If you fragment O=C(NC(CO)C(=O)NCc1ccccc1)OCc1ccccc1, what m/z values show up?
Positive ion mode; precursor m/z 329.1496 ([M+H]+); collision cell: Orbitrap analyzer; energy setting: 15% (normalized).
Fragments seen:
Peak m/z & INTENSITY \\
91.054 & 100 \\
150.091 & 30 \\
181.101 & 18 \\
198.127 & 6 \\
267.149 & 3 \\
285.159 & 76 \\
